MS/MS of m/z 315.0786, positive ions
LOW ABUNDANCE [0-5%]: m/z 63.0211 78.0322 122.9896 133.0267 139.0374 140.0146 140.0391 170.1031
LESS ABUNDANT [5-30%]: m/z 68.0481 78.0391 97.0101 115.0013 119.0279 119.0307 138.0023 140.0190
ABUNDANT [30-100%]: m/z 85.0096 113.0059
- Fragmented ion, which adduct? [M+H]+
- What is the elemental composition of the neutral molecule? C14H13F3N2OS
- Identify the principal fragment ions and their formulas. 138.0023 C6H4NOS+, 122.9896 C6H3OS+, 113.0059 C5H5OS+, 97.0101 C5H5S+, 85.0096 C4H5S+
- Unsaturation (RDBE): 8
- Structure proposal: CC(NCc1cc(C(N)=O)cs1)c1cc(F)c(F)c(F)c1
- Identify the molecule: 5-({[1-(3,4,5-trifluorophenyl)ethyl]amino}methyl)thiophene-3-carboxamide
- Instrument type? Bruker timsTOF Pro 2
- CE: 60 eV
- CCS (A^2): 173.3
